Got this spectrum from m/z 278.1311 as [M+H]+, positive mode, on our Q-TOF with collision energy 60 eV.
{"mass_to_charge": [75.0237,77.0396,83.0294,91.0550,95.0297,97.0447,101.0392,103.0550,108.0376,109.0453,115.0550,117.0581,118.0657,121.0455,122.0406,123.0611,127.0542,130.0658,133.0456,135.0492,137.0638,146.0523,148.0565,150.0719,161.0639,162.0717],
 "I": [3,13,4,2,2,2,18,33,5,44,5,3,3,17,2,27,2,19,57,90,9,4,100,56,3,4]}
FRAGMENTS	148.0565 C9H7FN+, 135.0492 C8H6FN+, 133.0456 C9H6F+
FORMULA	C14H16FN3O2
SMILES	Cc1nonc1CN1CCOC(c2cccc(F)c2)C1
